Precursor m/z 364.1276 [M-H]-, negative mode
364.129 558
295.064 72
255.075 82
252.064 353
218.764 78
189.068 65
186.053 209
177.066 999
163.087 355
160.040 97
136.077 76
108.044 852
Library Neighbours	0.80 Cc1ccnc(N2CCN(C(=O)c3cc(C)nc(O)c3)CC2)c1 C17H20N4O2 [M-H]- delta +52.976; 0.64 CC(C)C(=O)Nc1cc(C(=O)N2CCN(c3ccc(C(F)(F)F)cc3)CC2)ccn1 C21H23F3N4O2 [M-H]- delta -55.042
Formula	C18H18F3N3O2
Smiles	Cc1cc(C(=O)N2CCN(c3ccc(C(F)(F)F)cc3)CC2)cc(O)n1
Instrument	Bruker timsTOF Pro 2
Collision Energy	40 eV
Ccs	195.5
